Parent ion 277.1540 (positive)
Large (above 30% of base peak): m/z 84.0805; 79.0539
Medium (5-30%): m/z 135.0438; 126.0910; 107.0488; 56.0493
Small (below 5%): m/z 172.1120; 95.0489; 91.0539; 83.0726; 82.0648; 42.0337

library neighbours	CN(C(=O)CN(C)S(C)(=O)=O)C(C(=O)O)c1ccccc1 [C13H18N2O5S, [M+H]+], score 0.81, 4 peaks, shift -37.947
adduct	[M+H]+
formula	C15H20N2O3
fragments	172.1120 C12H14N+; 135.0438 C8H7O2+; 126.0910 C7H12NO+; 107.0488 C7H7O+; 95.0489 C6H7O+; 84.0805 C5H10N+; 79.0539 C6H7+; 56.0493 C3H6N+
diagnostic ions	91.0539 = benzyl/tropylium; 84.0805 = tetrahydropyridinium (piperidine type)
smiles	CC(=O)NC1CCCN(C(C(=O)O)c2ccccc2)C1
name	2-(3-acetamidopiperidin-1-yl)-2-phenylacetic acid
instrument	Orbitrap ID-X
collision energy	60% (normalized)
